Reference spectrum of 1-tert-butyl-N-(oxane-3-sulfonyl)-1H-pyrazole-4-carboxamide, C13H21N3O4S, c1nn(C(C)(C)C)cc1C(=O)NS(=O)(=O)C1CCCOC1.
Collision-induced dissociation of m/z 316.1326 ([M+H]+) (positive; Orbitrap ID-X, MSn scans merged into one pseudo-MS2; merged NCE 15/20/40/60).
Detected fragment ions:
53.0022   43 / 57.0697   122 = C4H9+ / 67.0540   33 = C5H7+ / 68.0130   67 / 95.0239   1000 = C4H3N2O+ / 151.0865   285 = C8H11N2O+ / 260.0706   223 = C9H14N3O4S+ / 316.1345   60 = C13H22N3O4S+
